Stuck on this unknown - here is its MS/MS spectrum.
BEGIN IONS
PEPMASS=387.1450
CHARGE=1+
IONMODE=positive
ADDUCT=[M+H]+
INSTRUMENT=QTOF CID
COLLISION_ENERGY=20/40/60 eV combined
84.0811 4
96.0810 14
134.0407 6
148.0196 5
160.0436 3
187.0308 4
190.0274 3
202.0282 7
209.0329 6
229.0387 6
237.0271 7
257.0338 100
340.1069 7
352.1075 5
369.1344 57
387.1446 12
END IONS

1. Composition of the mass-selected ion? C17H19F4N4O2+
2. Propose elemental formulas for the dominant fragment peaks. 369.1344 C17H17F4N4O+, 352.1075 C17H14F4N3O+, 340.1069 C16H14F4N3O+, 257.0338 C11H5F4N2O+, 237.0271 C11H4F3N2O+, 229.0387 C10H5F4N2+, 96.0810 C6H10N+, 84.0811 C5H10N+
3. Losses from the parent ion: H2O (water) to 369.1344
4. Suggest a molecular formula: C17H18F4N4O2
5. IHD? 9
6. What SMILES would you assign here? NCC1(O)CCN(C(=O)c2cnn(-c3ccccc3F)c2C(F)(F)F)CC1
